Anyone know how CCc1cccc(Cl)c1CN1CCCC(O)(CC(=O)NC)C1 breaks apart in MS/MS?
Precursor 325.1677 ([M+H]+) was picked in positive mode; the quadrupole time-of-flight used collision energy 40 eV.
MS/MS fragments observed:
s > 30 % | 117.0704 [C9H9+] / 153.0475 [C9H10Cl+]
m 5–30 % | 91.0548 [C7H7+] / 115.0549 [C9H7+] / 151.0315 [C9H8Cl+] / 248.1211 [C15H19ClN+]
w ≤ 5 % | 96.0813 [C6H10N+] / 307.1587 [C17H24ClN2O+]
CCS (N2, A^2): 173.5
